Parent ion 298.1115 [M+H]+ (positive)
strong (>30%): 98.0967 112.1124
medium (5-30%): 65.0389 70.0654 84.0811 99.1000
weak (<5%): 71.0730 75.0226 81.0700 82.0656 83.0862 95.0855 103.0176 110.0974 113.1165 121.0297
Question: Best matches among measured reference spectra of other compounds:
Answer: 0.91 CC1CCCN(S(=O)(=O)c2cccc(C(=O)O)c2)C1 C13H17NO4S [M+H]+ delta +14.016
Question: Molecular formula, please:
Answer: C14H19NO4S
Question: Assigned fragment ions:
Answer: 121.0297 C7H5O2+; 112.1124 C7H14N+; 98.0967 C6H12N+; 84.0811 C5H10N+; 70.0654 C4H8N+; 65.0389 C5H5+
Question: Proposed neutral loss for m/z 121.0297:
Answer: C7H15NO2S
Question: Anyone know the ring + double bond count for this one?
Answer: 6
Question: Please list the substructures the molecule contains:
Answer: carboxylic acid, sulfonamide, benzene ring, piperidine
Question: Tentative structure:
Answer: CC1CC(C)CN(S(=O)(=O)c2cccc(C(=O)O)c2)C1
Question: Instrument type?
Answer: Bruker timsTOF Pro 2
Question: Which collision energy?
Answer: 60 eV
Question: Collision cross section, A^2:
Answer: 165.2
